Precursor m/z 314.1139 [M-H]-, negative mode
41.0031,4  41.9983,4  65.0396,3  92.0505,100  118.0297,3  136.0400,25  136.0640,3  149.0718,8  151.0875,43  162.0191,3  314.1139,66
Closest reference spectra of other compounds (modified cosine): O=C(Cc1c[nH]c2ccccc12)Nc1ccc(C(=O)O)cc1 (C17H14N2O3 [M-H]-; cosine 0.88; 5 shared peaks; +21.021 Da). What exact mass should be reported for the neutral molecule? 315.1219. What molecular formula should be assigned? C16H17N3O4. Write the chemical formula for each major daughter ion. 151.0875 C8H11N2O-, 149.0718 C8H9N2O-, 136.0400 C7H6NO2-, 92.0505 C6H6N-, 41.9983 CNO-. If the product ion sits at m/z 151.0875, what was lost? C8H5NO3. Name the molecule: 4-(5,6-diethyl-3-oxo-2,3-dihydropyridazine-4-amido)benzoic acid. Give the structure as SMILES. O=C(O)c1ccc(NC(=O)c2c(CC)c(CC)n[nH]c2=O)cc1. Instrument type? Orbitrap ID-X, MSn scans merged into one pseudo-MS2. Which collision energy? merged NCE 20/40/45/60.
